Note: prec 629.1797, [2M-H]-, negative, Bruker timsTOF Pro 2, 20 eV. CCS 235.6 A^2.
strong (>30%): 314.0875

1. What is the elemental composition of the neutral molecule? C14H18FNO4S
2. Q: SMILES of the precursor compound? O=C(O)CC1CCCN(S(=O)(=O)Cc2ccc(F)cc2)C1
